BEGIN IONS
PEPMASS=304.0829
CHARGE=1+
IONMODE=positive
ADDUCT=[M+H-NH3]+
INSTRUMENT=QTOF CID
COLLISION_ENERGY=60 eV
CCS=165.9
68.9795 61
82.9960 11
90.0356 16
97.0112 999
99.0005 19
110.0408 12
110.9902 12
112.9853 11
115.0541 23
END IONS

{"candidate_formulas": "C8H14ClFN10O (-0.9 ppm), C16H20N2OS2 (+1.5 ppm), C10H17ClN6O4 (+6.8 ppm), C9H21FN2O7S (-9.9 ppm); 69 CHNOPSFCl formulas within 10 ppm", "formula": "C16H20N2OS2", "groups": "amide, primary amine, thiophene", "smiles": "NC1(CC(=O)N(Cc2cccs2)Cc2cccs2)CCC1"}
